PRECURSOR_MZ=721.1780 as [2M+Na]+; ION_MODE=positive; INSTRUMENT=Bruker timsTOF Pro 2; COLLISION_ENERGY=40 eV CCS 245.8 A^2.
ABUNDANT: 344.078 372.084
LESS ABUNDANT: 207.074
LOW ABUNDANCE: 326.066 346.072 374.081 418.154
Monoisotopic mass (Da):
349.0942
Calculated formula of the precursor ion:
C30H32Cl2N10NaO6+
Molecular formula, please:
C15H16ClN5O3
Degrees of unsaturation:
10
Substructure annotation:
carboxylic acid; amide; benzene ring; piperidine; aryl chloride
Give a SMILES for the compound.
O=C(O)C1CCCN(C(=O)Cn2nnc(-c3ccc(Cl)cc3)n2)C1
